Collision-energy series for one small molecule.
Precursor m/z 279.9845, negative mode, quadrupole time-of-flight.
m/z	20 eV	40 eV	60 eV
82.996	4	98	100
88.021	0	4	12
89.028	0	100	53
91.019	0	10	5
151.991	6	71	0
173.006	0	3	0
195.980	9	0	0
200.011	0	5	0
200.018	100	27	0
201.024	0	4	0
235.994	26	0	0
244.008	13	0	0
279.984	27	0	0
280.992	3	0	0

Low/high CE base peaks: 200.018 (C11H6NOS-) / 82.996 (C4H3S-).
{"adduct": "[M-H]-", "fragments": "244.008 C12H6NO3S-, 235.994 C11H7ClNOS-, 200.018 C11H6NOS-, 151.991 C7H3ClNO-, 91.019 C6H3O-, 89.028 C6H3N-, 82.996 C4H3S-", "formula": "C12H8ClNO3S", "smiles": "O=C(O)c1ccc(Cl)c(NC(=O)c2cccs2)c1", "name": "4-chloro-3-(thiophene-2-amido)benzoic acid"}
